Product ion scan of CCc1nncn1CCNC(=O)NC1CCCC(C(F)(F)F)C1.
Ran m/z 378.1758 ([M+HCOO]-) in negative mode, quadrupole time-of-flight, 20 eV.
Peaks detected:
mass/charge | 96.057 | 209.093 | 235.106 | 311.115 | 332.171 | 378.176
abundance | 0.43 | 0.07 | 0.06 | 0.06 | 1.00 | 0.10
CCS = 192.3
